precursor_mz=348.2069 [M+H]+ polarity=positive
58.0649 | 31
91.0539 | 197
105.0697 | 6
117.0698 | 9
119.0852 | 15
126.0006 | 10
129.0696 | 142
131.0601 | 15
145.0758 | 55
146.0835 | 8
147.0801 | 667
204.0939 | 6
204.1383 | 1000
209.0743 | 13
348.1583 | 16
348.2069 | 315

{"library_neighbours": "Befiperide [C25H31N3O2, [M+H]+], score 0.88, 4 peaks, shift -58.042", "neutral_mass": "347.1998", "formula": "C22H25N3O", "fragments": "204.1383 C13H18NO+; 147.0801 C10H11O+; 145.0758 C9H9N2+; 129.0696 C10H9+; 91.0539 C7H7+", "rdbe": "12", "groups": "amide; benzene ring; imidazole", "smiles": "O=C(CCCc1ccccc1)NCCCn1ccnc1-c1ccccc1", "instrument": "Orbitrap ID-X", "collision_energy": "stepped or merged NCE 20/30/60"}
